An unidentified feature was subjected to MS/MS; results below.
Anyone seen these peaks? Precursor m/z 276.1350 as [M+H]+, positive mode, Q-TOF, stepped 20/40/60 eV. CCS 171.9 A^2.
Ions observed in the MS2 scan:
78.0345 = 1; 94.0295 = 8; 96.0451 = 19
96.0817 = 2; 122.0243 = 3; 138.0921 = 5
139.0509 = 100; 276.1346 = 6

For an [M+H]+ ion, the uncharged species has mass 276.1350 - 1.0073 = 275.1277 Da.
Considering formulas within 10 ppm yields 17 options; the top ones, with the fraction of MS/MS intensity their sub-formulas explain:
C11H18FN3O4 -1.5 ppm, 96%
C14H17N3O3 +2.7 ppm, 99%
C8H18N7O2P +6.4 ppm, 99%
C11H21N3O3S -9.6 ppm, 96%
Rather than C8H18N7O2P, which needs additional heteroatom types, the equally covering C14H17N3O3 is selected (+2.7 ppm, RDBE 8).
Product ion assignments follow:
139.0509 C6H7N2O2+, loss of C8H11NO
138.0921 C8H12NO+, loss of C6H6N2O2
96.0451 C5H6NO+, loss of C9H12N2O2
94.0295 C5H4NO+, loss of C9H14N2O2
Fragment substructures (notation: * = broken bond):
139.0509 *NC(=O)c1cncc(O)c1
138.0921 *C(C)(C)c1c(C)noc1C
96.0451 *c1c(C)noc1C
94.0295 *c1cncc(O)c1
Pretty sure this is Cc1noc(C)c1C(C)(C)NC(=O)c1cncc(O)c1 - formula checks out as C14H17N3O3.
